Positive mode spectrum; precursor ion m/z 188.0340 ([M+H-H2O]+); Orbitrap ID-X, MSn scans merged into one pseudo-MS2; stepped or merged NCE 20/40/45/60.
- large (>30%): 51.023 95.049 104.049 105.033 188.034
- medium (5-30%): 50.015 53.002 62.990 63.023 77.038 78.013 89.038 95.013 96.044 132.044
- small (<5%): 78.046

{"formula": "C10H7NO4", "smiles": "O=C(O)c1ccc(-c2ccco2)[nH]c1=O"}
